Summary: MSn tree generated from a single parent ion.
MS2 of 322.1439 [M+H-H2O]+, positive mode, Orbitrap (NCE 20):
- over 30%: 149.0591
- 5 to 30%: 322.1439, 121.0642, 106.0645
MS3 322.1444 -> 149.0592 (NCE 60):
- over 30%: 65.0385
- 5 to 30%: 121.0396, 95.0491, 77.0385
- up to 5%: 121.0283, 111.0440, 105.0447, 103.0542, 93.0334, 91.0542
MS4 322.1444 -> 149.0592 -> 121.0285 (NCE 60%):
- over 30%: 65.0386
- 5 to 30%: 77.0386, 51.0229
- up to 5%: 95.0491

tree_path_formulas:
C20H20NO3+ -(C11H11NO)-> C9H9O2+ -(C2H4)-> C7H5O2+
FORMULA	C20H21NO4
NAME	N-[2-(1-benzofuran-2-yl)-2-hydroxypropyl]-2-ethoxybenzamide
SMILES	CCOc1ccccc1C(=O)NCC(C)(O)c1cc2ccccc2o1
